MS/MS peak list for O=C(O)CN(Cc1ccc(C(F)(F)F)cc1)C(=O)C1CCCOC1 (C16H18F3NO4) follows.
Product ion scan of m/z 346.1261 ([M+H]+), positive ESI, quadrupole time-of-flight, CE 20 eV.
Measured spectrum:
67.055 (2.8) [C5H7+] 85.065 (22.4) [C5H9O+] 113.060 (30.9) [C6H9O2+] 159.042 (6.0) [C8H6F3+] 188.069 (9.4) [C9H9F3N+] 234.074 (100.0) [C10H11F3NO2+] 346.126 (33.1) [C16H19F3NO4+]
Collision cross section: 175.8
